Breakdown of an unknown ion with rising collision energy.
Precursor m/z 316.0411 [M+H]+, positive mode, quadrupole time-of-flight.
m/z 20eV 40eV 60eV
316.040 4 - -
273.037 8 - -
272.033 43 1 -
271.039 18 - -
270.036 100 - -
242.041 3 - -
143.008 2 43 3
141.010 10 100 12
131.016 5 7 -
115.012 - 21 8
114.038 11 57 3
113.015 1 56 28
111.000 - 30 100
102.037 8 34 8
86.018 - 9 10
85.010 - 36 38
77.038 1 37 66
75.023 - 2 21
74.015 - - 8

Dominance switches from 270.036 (C12H13ClNO2S+) to 111.000 (C6H4Cl+) across the collision energy range.
1. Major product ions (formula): 270.036 C12H13ClNO2S+; 141.010 C7H6ClO+; 114.038 C5H8NS+; 113.015 C6H6Cl+; 111.000 C6H4Cl+; 102.037 C4H8NS+; 86.018 C4H6S+; 85.010 C4H5S+
2. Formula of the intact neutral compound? C13H14ClNO4S
3. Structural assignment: O=C(COc1ccccc1Cl)NC1(C(=O)O)CCSC1
